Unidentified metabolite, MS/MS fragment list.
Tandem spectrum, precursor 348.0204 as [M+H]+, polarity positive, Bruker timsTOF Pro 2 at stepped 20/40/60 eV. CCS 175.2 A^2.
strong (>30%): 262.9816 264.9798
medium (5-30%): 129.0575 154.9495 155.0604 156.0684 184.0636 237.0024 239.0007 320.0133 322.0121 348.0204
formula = C12H10BrN7O
smiles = Cc1c(C(=O)Nc2nnn[nH]2)cnn1-c1cccc(Br)c1
